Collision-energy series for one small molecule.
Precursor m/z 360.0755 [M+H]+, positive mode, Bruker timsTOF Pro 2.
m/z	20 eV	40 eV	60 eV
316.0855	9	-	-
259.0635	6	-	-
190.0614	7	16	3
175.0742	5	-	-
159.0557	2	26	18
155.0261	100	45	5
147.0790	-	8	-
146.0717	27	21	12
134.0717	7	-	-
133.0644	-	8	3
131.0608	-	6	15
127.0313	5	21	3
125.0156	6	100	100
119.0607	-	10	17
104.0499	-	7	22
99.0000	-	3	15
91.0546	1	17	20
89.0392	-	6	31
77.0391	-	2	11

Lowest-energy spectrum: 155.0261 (C8H8ClO+) on top. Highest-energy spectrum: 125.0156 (C7H6Cl+) on top.
Fragments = 190.0614 C9H8N3O2+; 155.0261 C8H8ClO+; 127.0313 C7H8Cl+; 125.0156 C7H6Cl+; 119.0607 C7H7N2+; 104.0499 C7H6N+; 99.0000 C5H4Cl+; 91.0546 C7H7+
Formula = C17H14ClN3O4
Smiles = Cc1c(Cl)cccc1OCC(=O)Nc1cccc(-c2noc(=O)[nH]2)c1
